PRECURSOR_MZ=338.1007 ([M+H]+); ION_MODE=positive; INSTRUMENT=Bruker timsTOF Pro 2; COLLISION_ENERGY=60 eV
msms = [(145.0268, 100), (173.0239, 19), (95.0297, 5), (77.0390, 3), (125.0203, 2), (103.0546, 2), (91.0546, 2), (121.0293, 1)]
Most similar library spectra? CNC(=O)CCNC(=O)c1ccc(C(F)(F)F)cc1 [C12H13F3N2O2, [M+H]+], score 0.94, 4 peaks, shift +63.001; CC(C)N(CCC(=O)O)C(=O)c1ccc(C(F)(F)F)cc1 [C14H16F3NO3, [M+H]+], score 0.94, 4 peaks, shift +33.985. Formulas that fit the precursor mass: C10H14F3N7OS (+0.5 ppm), C20H16FNOS (-0.7 ppm), C13H20ClNO7 (+1.8 ppm), C17H14F3NO3 (+2.5 ppm), C15H14ClF2N5 (+8.4 ppm); 82 CHNOPSFCl formulas within 10 ppm. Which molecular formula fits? C17H14F3NO3. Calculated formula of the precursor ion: C17H15F3NO3+. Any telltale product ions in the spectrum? 77.0390 = phenyl. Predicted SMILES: O=C(NCC1COc2ccccc2O1)c1ccc(C(F)(F)F)cc1.
